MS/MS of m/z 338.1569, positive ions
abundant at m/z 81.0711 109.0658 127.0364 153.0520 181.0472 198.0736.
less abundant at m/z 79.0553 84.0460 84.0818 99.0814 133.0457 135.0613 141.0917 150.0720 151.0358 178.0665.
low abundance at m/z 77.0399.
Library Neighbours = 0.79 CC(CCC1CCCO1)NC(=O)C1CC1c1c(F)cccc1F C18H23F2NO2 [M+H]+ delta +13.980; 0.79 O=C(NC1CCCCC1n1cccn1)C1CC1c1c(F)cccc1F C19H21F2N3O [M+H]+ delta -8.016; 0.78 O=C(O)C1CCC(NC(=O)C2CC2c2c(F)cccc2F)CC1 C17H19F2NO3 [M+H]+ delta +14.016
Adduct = [M+H]+
Formula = C18H21F2NO3
Precursor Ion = C18H22F2NO3+
Fragments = 198.0736 C10H10F2NO+, 181.0472 C10H7F2O+, 153.0520 C9H7F2+, 127.0364 C7H5F2+, 81.0711 C6H9+
Groups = ester, amide, methoxy, benzene ring, aryl fluoride
Smiles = COC(=O)CC1(NC(=O)C2CC2c2cc(F)ccc2F)CCCC1
Instrument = Bruker timsTOF Pro 2
Collision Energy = 40 eV
Ccs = 178.6
